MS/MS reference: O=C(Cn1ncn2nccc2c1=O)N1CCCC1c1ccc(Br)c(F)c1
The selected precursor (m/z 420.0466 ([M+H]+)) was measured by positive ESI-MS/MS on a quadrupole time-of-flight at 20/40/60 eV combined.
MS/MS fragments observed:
#peak_mz;I;annotation
95.0241;219;
147.0609;42;C10H8F+
148.0683;61;C10H9F+
149.0464;1000;
177.0411;320;C7H5N4O2+
226.9873;31;C10H9BrF+
244.0141;185;
420.0471;182;C17H16BrFN5O2+
CCS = 183.2
